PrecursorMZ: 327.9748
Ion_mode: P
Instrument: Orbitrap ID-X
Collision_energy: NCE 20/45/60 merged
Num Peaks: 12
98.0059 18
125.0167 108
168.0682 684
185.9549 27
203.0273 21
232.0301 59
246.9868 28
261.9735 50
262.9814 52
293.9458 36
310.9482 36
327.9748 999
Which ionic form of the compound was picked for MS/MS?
[M+H]+
Enter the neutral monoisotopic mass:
326.9677
Determine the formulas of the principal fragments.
310.9482 C11H8BrN2O2S+; 293.9458 C11H7BrN2OS+; 232.0301 C11H8N2O2S+; 168.0682 C11H8N2+
Which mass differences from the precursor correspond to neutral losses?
H3N (ammonia) to 310.9482
Which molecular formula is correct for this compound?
C11H10BrN3O2S
Index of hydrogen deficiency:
8
Can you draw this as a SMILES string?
NS(=O)(=O)c1cnccc1Nc1cccc(Br)c1
